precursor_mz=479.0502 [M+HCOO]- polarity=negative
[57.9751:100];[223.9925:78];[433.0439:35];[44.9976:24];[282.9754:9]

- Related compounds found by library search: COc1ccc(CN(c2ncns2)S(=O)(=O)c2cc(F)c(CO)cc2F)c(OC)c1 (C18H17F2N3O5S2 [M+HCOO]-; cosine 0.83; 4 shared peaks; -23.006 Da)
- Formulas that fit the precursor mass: C18H15FN4O4S2 (+0.3 ppm), C25H13ClF2O3 (-0.3 ppm), C29H10N2OS (+1.4 ppm), C15H8F2N8O6 (-3.4 ppm), C20H10N4O8 (+4.9 ppm); 176 CHNOPSFCl formulas within 5 ppm
- Deduce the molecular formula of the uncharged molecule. C18H15FN4O4S2
- SMILES: COc1ccc(CN(c2ncns2)S(=O)(=O)c2ccc(F)c(C#N)c2)c(OC)c1
- Instrument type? Orbitrap ID-X
- Which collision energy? NCE 15%
